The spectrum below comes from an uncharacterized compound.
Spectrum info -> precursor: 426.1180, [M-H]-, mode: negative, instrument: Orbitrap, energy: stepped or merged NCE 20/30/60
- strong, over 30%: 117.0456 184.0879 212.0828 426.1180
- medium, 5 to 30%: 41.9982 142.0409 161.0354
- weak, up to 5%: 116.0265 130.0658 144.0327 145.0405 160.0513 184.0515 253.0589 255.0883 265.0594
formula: C21H16F3N5O2
name: 3-(2-{3-[3-(TRIFLUOROMETHYL)PHENYL]-1,2,4-OXADIAZOL-5-YL}PYRROLIDINE-1-CARBONYL)-1H-INDAZOLE
smiles: c1(C2CCCN2C(=O)c2n[nH]c3ccccc23)nc(-c2cccc(C(F)(F)F)c2)no1
